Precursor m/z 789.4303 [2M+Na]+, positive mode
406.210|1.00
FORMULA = C22H29N3O3
RDBE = 10
INSTRUMENT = Bruker timsTOF Pro 2
COLLISION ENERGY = 60 eV
CCS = 270.9
